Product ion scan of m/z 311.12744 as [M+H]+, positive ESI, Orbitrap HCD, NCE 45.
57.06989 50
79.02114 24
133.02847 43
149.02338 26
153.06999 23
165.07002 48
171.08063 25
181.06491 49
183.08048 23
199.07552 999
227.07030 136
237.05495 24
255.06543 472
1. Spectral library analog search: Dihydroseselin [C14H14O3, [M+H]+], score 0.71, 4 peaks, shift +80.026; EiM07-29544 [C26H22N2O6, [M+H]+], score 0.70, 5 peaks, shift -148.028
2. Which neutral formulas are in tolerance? C19H18O4 (-1.1 ppm), C14H21F3O2S (-4.1 ppm), C10H12F2N10 (-4.1 ppm); 25 CHNOPSFCl formulas within 5 ppm
3. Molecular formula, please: C19H18O4
4. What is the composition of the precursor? C19H19O4+
5. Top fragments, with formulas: 255.06543 C15H11O4+; 227.07030 C14H11O3+; 133.02847 C8H5O2+; 57.06989 C4H9+
6. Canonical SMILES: CCCCOc1ccc(-c2cc3ccc(O)cc3oc2=O)cc1
